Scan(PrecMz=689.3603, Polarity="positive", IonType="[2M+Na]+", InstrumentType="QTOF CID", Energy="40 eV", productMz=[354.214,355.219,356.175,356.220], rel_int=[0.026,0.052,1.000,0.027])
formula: C18H24FN3O2
fragments: 356.175 C18H24FN3NaO2+
rdbe: 8
